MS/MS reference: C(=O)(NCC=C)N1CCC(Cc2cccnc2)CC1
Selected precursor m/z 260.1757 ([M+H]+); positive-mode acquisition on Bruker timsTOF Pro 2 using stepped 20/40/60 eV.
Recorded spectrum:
BIG PEAKS: 203.119
MID-SIZE PEAKS: 92.050 93.058 117.058 118.066 130.066 132.081 146.097 160.113 260.177
SMALL PEAKS: 106.066 131.073 134.097 144.081 177.140
CCS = 160.6
